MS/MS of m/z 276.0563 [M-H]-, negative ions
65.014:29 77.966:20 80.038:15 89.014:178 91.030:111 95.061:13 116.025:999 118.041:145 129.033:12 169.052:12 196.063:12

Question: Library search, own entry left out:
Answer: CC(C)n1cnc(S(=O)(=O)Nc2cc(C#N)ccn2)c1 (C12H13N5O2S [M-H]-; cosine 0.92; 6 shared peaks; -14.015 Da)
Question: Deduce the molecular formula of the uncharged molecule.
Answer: C11H11N5O2S
Question: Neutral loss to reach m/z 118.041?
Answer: C5H6N2O2S
Question: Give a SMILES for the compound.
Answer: O=S(=O)(Nc1ccc(C#N)cn1)c1cnn(CC)c1
Question: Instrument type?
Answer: Bruker timsTOF Pro 2
Question: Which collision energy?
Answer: 60 eV
Question: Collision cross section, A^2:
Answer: 161.5
